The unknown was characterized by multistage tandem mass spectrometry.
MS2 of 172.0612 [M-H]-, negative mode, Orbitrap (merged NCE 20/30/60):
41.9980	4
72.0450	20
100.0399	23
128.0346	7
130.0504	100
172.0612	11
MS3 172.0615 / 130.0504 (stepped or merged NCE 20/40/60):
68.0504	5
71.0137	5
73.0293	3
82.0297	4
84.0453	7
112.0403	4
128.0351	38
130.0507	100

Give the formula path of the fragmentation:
C7H10NO4-, minus C2H2O gives C5H8NO3-
FORMULA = C7H11NO4
CLASS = Organic acids and derivatives > Carboxylic acids and derivatives > Amino acids, peptides, and analogues
SMILES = C1(O)CC(C(=O)O)N(C(C)=O)C1
